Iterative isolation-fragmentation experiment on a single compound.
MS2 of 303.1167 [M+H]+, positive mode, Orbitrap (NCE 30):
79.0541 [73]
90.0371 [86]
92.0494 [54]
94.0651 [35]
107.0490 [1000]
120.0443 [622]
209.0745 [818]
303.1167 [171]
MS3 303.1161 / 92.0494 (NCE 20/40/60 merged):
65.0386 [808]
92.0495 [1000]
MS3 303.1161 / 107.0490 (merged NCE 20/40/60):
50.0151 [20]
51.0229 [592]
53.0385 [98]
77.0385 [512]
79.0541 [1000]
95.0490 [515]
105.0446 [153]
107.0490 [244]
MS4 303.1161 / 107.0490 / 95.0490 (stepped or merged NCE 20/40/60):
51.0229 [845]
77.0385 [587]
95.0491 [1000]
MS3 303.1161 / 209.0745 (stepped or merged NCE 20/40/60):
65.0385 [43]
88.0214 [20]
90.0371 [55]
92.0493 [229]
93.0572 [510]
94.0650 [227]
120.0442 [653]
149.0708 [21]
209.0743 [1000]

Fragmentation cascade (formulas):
C16H19N2O2S+, minus C10H13NO2S gives C6H6N+
C16H19N2O2S+, minus C9H12N2OS gives C7H7O+, minus C gives C6H7O+
C16H19N2O2S+, minus C6H6O gives C10H13N2OS+
Formula	C16H18N2O2S
Smiles	O=C(Cc1cccnc1)N1CCSC(c2ccco2)CC1
